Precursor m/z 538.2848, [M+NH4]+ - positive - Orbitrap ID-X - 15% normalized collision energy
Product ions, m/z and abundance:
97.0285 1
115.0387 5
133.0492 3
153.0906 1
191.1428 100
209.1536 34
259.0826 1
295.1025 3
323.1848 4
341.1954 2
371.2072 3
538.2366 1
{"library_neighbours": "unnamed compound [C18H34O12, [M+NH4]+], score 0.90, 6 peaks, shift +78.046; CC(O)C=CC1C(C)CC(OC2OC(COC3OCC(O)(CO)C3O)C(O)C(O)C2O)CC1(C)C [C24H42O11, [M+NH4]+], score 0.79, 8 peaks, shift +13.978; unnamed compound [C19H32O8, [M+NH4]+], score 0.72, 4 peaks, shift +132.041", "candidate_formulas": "C21H46ClN2O6PS (+1.3 ppm), C24H40O12 (-1.9 ppm), C30H29FN8 (+2.0 ppm), C21H41FO13 (-4.1 ppm), C28H41Cl2F3O (+4.5 ppm); 144 CHNOPSFCl formulas within 5 ppm", "formula": "C24H40O12", "fragments": "371.2072 C19H31O7+; 323.1848 C18H27O5+; 295.1025 C11H19O9+; 209.1536 C13H21O2+; 191.1428 C13H19O+; 133.0492 C5H9O4+; 115.0387 C5H7O3+", "rdbe": "5", "class": "Lipids and lipid-like molecules > Fatty Acyls > Fatty acyl glycosides", "np_class": "Terpenoids > Apocarotenoids", "smiles": "CC(C=CC1(O)C(C)CC(=O)CC1(C)C)OC1OC(COC2OCC(O)C(O)C2O)C(O)C(O)C1O"}
